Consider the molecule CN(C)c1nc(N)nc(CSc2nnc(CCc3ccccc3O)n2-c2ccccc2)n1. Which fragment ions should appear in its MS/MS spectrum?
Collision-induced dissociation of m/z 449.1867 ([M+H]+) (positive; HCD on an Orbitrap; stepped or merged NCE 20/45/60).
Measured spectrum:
strong (>30%): 184.0650 [C6H10N5S+] 266.1283 [C16H16N3O+]
medium (5-30%): 71.0603 158.0712 [C9H8N3+] 159.0790 [C9H9N3+] 160.0869 [C9H10N3+] 172.0868 [C10H10N3+] 449.1868 [C22H25N8OS+]
weak (<5%): 107.0490 [C7H7O+] 114.0122
